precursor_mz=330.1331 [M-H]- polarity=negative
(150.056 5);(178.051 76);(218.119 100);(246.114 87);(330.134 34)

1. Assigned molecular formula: C16H20F3NO3
2. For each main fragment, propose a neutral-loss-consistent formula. 246.114 C14H16NO3-; 178.051 C9H8NO3-; 150.056 C8H8NO2-
3. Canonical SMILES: COc1ccc(CNC(=O)CC(F)(F)F)cc1OC1CCCC1
4. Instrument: Bruker timsTOF Pro 2
5. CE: 20 eV
6. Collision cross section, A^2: 177.6
